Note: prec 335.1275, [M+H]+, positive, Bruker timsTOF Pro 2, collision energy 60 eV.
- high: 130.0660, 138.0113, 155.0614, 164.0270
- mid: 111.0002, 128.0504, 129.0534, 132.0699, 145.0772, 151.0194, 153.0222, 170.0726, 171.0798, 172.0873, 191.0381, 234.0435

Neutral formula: C16H19ClN4O2
Annotated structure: Cc1cn(-c2ccccc2Cl)nc1NC(=O)NC1CCCOC1
What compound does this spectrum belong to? 3-[1-(2-chlorophenyl)-4-methyl-1H-pyrazol-3-yl]-1-(oxan-3-yl)urea
